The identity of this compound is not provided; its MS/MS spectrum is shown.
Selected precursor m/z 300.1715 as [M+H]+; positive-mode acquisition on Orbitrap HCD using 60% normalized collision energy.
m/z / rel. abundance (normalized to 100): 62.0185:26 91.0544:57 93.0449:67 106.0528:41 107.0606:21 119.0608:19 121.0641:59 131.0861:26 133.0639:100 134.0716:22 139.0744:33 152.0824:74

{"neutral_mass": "299.1634", "fragments": "152.0824 C7H10N3O+; 134.0716 C7H8N3+; 131.0861 C10H11+; 119.0608 C7H7N2+; 107.0606 C6H7N2+; 106.0528 C6H6N2+; 93.0449 C5H5N2+; 91.0544 C7H7+", "formula": "C17H21N3O2", "groups": "methoxy; aniline nitrogen; benzene ring; pyrrolidine; pyrimidine", "smiles": "COCc1cc(N2CCC(c3ccccc3OC)C2)ncn1"}
